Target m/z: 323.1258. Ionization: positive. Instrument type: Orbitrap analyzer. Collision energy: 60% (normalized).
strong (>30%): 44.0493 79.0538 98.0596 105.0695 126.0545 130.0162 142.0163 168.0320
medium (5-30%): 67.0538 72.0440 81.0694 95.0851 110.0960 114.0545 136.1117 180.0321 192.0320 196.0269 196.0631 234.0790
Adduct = [M+H]+
Neutral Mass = 322.1197
Precursor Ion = C15H20ClN4O2+
Fragments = 168.0320 C7H7ClN3+; 142.0163 C5H5ClN3+; 130.0162 C4H5ClN3+; 126.0545 C6H8NO2+; 105.0695 C8H9+; 98.0596 C5H8NO+; 79.0538 C6H7+; 44.0493 C2H6N+
Formula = C15H19ClN4O2
Rdbe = 8
Groups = lactam; piperidine; morpholine; pyrrolidine; pyrimidine; aryl chloride
Smiles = CN1CC2(CC3CCC(C2)N3c2ncc(Cl)cn2)OCC1=O
